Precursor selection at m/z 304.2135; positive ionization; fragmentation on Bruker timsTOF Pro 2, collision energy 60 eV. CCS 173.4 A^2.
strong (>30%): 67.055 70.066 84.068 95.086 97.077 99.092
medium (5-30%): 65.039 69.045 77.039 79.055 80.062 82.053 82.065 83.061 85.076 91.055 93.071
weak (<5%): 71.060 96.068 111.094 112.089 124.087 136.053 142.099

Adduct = [M+H]+
Precursor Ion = C16H26N5O+
Fragments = 99.092 C5H11N2+; 97.077 C5H9N2+; 95.086 C7H11+; 91.055 C7H7+; 84.068 C4H8N2+; 77.039 C6H5+; 70.066 C4H8N+; 67.055 C5H7+
Formula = C16H25N5O
Smiles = CN1CCN(C(=O)NC(C2CC2)C2CC2)CC1c1ncc[nH]1
